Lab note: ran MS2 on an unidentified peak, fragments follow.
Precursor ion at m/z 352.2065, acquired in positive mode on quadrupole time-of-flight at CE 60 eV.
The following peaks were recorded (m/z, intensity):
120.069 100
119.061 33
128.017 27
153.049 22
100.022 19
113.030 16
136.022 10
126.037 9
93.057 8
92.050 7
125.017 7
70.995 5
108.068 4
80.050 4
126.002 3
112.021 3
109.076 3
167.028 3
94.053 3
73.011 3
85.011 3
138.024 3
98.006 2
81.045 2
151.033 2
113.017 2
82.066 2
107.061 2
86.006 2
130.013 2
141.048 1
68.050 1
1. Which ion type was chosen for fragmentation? [M+H]+
2. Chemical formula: C18H29N3O2S
3. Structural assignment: CC(=O)N(c1nc(CN(CC(C)O)C2CCCCC2)cs1)C1CC1
